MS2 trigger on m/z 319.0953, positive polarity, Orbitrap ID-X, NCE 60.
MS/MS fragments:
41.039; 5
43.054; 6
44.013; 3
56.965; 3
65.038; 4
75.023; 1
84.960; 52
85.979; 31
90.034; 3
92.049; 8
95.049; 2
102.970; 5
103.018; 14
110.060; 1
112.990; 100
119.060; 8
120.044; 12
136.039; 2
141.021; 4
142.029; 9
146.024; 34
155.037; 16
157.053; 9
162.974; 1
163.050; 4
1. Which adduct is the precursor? [M+H]+
2. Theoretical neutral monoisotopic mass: 318.0884
3. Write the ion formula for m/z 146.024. C8H4NO2+
4. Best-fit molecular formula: C15H15ClN4O2
5. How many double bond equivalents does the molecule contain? 10
6. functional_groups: amide, benzene ring, pyrimidine, aryl chloride
7. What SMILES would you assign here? CC(C)c1ncc(Cl)c(C(=O)Nc2ccc(C(N)=O)cc2)n1
